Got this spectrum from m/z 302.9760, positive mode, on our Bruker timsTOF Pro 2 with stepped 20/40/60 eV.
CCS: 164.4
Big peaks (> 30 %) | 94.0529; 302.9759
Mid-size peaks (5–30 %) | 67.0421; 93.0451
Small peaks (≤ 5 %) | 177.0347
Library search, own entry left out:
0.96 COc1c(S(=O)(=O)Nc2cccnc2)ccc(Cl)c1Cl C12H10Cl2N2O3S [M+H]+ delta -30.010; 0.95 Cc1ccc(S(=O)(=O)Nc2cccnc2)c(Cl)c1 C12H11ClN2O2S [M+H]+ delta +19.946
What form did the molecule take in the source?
[M+H]+
What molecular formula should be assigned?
C11H8Cl2N2O2S
Neutral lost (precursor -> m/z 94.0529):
C6H3Cl2O2S
Elucidated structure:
O=S(=O)(Nc1cccnc1)c1cc(Cl)ccc1Cl
What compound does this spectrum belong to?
2,5-dichloro-N-(pyridin-3-yl)benzene-1-sulfonamide
